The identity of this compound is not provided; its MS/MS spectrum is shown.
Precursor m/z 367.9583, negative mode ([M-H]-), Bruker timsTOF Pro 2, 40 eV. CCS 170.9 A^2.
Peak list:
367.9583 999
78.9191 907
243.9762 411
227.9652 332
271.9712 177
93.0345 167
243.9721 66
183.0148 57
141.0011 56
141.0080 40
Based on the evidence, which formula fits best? C14H12BrNO4S
Putative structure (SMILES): COC(=O)c1cc(Br)ccc1NS(=O)(=O)c1ccccc1
